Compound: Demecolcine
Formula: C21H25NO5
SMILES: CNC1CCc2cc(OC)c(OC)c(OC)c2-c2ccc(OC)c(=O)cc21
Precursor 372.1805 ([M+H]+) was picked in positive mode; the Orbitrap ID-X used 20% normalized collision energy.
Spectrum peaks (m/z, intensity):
mz:282.125; y:12; label:C18H18O3+
mz:285.112; y:5; label:C17H17O4+
mz:310.120; y:7; label:C19H18O4+
mz:313.143; y:21; label:C19H21O4+
mz:315.123; y:5; label:C18H19O5+
mz:340.154; y:14; label:C20H22NO4+
mz:341.138; y:36; label:C20H21O5+
mz:372.180; y:100; label:C21H26NO5+
